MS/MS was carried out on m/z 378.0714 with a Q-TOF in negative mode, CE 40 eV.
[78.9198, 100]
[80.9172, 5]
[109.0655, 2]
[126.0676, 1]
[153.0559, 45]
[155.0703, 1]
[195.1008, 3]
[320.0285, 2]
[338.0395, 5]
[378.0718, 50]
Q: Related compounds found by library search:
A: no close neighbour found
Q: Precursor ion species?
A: [M-H]-
Q: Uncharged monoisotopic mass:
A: 379.0783
Q: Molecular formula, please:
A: C18H22BrNO3
Q: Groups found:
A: carboxylic acid; amide; benzene ring; aryl bromide
Q: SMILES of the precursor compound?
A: O=C(O)C1CCC(C(=O)N(Cc2cccc(Br)c2)C2CC2)CC1
Q: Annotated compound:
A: 4-{[(3-bromophenyl)methyl](cyclopropyl)carbamoyl}cyclohexane-1-carboxylic acid
